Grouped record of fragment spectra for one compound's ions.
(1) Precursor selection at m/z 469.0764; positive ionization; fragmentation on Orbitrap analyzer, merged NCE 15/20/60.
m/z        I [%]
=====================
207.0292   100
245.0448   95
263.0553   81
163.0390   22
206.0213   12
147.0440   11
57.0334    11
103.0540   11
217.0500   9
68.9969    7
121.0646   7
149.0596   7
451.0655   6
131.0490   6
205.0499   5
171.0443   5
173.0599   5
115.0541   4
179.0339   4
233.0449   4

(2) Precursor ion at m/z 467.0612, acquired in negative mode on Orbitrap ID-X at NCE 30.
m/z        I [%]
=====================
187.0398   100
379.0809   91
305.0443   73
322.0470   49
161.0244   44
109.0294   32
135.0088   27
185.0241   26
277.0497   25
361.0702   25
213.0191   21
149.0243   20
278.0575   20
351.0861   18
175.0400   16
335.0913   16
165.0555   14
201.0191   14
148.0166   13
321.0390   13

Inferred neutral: 468.0691 from 469.0764 as [M+H]+; 468.0685 from 467.0612 as [M-H]-
Predicted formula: C23H16O11
Peak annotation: from the [M-H]- precursor, 379.0809 C21H15O7-, 361.0702 C21H13O6-, 187.0398 C11H7O3-, 185.0241 C11H5O3-, 161.0244 C9H5O3-
Molecule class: Organoheterocyclic compounds > Benzopyrans > 1-benzopyrans
In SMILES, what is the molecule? O=C(O)c1cc(=O)c2c(OCC(O)COc3cccc4oc(C(=O)O)cc(=O)c34)cccc2o1
Which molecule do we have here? cromolyn
